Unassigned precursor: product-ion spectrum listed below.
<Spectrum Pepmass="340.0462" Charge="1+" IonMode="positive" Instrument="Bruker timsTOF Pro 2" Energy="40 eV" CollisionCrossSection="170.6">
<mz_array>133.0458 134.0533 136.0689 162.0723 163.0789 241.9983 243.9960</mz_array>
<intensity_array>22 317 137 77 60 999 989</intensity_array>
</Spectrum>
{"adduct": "[M+H]+", "neutral_mass": "339.0383", "fragments": "241.9983 C10H10BrFN+, 163.0789 C10H10FN+, 162.0723 C10H9FN+, 136.0689 C9H9F+, 134.0533 C9H7F+", "formula": "C14H15BrFN3O", "rdbe": "8", "smiles": "CCc1nnc(CN2CCc3c(Br)ccc(F)c3C2)o1"}
